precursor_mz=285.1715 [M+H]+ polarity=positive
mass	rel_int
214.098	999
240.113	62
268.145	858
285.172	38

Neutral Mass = 284.1637
Candidate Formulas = C16H20N4O (+1.8 ppm), C12H25FO6 (+2.5 ppm), C14H25N2O2P (-4.0 ppm); 8 CHNOPSFCl formulas within 5 ppm
Formula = C16H20N4O
Smiles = c1cc(-c2ccnc(N3CCC(N)CC3)n2)ccc1OC
Instrument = Orbitrap ID-X
Collision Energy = 30% (normalized)
